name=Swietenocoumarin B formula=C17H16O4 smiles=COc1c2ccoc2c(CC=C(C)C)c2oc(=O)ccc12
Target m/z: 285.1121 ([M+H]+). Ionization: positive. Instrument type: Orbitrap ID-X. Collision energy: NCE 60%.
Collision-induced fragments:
# ≤ 5 %
117.070	145.065	228.043
# 5–30 %
115.054	158.036	229.050
# > 30 %
186.032	201.055
